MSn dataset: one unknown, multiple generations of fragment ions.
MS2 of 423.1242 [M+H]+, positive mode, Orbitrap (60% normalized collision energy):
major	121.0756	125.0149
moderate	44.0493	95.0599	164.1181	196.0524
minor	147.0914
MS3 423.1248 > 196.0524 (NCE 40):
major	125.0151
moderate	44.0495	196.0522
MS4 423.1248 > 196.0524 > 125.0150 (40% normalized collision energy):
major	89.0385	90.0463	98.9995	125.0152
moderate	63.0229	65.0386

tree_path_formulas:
C19H24ClN4O3S+ -(C9H13N3O2S)-> C10H11ClNO+ -(C3H5NO)-> C7H6Cl+
Q: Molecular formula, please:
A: C19H23ClN4O3S
Q: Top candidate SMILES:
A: O=C(Cc1ccccc1Cl)NCCS(=O)(=O)N1CCN(c2ccccn2)CC1
